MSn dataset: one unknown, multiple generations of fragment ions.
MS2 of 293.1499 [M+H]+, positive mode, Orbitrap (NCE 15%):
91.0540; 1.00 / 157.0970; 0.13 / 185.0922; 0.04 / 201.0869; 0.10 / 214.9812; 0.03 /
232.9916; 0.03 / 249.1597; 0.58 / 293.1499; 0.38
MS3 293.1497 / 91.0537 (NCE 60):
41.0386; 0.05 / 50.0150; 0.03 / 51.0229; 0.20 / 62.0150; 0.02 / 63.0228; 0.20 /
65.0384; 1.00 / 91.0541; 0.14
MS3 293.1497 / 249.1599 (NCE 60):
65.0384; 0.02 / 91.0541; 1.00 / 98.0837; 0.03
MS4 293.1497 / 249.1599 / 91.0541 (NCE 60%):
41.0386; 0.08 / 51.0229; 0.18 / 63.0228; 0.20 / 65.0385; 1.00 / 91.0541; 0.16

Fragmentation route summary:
C15H21N2O4+, minus C8H14N2O4 gives C7H7+
C15H21N2O4+, minus CO2 gives C14H21N2O2+, minus C7H14N2O2 gives C7H7+
Question: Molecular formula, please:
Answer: C15H20N2O4
Question: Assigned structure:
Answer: O=C(O)CN1CCCN(C(=O)OCc2ccccc2)CC1
